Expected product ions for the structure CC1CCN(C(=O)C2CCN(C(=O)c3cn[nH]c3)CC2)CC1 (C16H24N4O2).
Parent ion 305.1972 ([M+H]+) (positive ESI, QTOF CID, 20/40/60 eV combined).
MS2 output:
DOMINANT (30-100%) at m/z 95.025 [C4H3N2O+]	100.113 [C6H14N+]	112.077 [C6H10NO+]	211.182 [C12H23N2O+]	305.198 [C16H25N4O2+].
INTERMEDIATE (5-30%) at m/z 84.081 [C5H10N+]	178.099 [C9H12N3O+]	206.094 [C10H12N3O2+]	237.160 [C13H21N2O2+].
MINOR (0-5%) at m/z 94.066 [C6H8N+]	194.155 [C12H20NO+].
Ion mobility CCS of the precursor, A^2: 174.1
